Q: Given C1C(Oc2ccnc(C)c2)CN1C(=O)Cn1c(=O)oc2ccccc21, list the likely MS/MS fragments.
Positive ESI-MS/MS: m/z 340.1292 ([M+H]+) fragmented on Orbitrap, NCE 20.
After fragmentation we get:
x:340.129 | height:1000 | annotation:C18H18N3O4+; x:110.060 | height:288 | annotation:C6H8NO+; x:148.039 | height:113 | annotation:C8H6NO2+; x:176.034 | height:69 | annotation:C9H6NO3+; x:285.087 | height:33.
